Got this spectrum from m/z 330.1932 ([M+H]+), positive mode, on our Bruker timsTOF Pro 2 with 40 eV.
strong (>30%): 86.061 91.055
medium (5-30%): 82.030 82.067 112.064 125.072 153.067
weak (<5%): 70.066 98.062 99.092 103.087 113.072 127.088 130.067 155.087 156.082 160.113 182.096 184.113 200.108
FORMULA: C17H23N5O2
SMILES: CCC(CNC(=O)c1cn(CC(=O)N(C)C)nn1)c1ccccc1
